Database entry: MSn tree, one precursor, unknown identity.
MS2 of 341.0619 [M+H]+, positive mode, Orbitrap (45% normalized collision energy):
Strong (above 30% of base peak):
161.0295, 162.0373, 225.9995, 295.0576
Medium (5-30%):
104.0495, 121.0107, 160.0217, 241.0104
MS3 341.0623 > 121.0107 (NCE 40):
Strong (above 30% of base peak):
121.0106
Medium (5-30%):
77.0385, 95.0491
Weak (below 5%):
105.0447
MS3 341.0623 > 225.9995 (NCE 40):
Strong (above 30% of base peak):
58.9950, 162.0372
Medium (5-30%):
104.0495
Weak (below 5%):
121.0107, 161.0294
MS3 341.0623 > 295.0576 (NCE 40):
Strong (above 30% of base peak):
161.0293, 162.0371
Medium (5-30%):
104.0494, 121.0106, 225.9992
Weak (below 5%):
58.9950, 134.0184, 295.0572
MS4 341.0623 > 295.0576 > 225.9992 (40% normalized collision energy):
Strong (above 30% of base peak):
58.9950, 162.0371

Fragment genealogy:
C14H17N2O4S2+ -(C5H9NO2)-> C9H8NO2S2+
C14H17N2O4S2+ -(CH2O2)-> C13H15N2O2S2+ -(C4H7N)-> C9H8NO2S2+
What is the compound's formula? C14H16N2O4S2
Suggested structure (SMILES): CC(C)C(NS(=O)(=O)c1cnc(-c2ccccc2)s1)C(=O)O
